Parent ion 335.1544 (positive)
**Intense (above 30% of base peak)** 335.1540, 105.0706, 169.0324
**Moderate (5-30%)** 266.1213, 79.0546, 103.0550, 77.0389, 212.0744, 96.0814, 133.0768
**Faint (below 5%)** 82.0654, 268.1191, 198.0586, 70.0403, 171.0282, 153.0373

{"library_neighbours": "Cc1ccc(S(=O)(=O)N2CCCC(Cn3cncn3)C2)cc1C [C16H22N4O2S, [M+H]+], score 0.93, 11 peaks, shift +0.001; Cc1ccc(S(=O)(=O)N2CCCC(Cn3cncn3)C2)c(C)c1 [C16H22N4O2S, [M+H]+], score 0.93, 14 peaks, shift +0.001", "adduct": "[M+H]+", "neutral_mass": "334.1463", "candidate_formulas": "C16H22N4O2S (+2.3 ppm), C14H27N2O3PS (-2.6 ppm), C21H19FN2O (-3.0 ppm), C10H25Cl2FN6O (+6.1 ppm); 55 CHNOPSFCl formulas within 10 ppm", "formula": "C16H22N4O2S", "fragments": "266.1213 C14H20NO2S+; 169.0324 C8H9O2S+; 105.0706 C8H9+; 103.0550 C8H7+; 79.0546 C6H7+", "diagnostic_ions": "77.0389 = phenyl", "smiles": "CCc1ccc(S(=O)(=O)N2CCCC(Cn3cncn3)C2)cc1", "name": "1-(4-ethylbenzenesulfonyl)-3-[(1H-1,2,4-triazol-1-yl)methyl]piperidine", "instrument": "Bruker timsTOF Pro 2", "collision_energy": "20/40/60 eV combined", "ccs": "178.8"}
